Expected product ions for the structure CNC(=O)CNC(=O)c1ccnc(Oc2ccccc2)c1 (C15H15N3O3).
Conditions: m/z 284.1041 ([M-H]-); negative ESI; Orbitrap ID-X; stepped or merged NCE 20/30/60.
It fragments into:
41.9981 | 30
85.0402 | 11
93.0341 | 84
94.0292 | 3
113.0351 | 100
170.0605 | 7
209.0714 | 5
227.0819 | 8
253.0611 | 6
284.1032 | 77
